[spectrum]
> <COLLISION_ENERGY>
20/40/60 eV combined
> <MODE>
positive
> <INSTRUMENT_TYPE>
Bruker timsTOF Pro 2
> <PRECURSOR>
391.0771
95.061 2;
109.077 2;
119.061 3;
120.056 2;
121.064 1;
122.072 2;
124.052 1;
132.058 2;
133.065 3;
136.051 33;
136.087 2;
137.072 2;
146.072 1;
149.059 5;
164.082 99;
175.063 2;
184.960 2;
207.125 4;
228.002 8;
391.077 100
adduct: [M+H]+
formula: C17H19BrN4O2
smiles: Cn1cc(NC(=O)N2CCOc3cc(Br)ccc3C2)c(C2CC2)n1
